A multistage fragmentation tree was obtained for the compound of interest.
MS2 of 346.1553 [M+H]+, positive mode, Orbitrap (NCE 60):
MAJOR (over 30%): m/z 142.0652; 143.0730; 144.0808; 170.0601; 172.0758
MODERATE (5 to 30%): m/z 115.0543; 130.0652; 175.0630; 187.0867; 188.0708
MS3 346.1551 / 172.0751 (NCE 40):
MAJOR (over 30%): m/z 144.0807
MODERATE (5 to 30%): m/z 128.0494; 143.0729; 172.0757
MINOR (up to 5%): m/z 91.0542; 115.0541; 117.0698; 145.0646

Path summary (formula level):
C21H20N3O2+, minus C10H10N2O gives C11H10NO+
1. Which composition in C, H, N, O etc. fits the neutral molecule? C21H19N3O2
2. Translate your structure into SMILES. Cc1ccnc2ccc(C(=O)N3Cc4ccccc4CC3C(N)=O)cc12
